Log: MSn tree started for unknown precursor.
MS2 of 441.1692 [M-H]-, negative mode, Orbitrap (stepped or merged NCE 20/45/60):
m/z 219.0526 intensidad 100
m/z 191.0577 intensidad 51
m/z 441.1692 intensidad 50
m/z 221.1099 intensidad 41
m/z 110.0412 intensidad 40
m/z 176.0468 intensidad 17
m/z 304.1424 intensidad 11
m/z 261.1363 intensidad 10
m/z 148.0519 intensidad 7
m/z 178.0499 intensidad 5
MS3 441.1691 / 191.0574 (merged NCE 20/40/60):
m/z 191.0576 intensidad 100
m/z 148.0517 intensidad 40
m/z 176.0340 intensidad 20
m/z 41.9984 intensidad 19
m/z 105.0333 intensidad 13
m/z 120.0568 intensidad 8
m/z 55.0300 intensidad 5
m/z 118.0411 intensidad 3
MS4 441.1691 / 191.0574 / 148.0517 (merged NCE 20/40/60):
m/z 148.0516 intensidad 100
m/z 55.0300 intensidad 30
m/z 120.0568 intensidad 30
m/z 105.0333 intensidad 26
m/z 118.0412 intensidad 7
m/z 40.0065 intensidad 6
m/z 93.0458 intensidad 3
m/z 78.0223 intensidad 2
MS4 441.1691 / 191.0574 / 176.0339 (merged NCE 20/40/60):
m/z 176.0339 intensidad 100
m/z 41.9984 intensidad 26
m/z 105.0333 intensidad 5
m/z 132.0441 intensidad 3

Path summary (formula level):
C21H22FN6O4-, minus C13H15FN2O2 gives C8H7N4O2-, minus CHNO gives C7H6N3O-
C21H22FN6O4-, minus C13H15FN2O2 gives C8H7N4O2-, minus CH3 gives C7H4N4O2-
Question: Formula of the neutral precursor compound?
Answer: C21H23FN6O4
Question: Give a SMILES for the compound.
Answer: Cn1c(=O)[nH]c(=O)c2[nH]c(CCC(=O)N3CCC(C(=O)Nc4cccc(F)c4)CC3)nc21
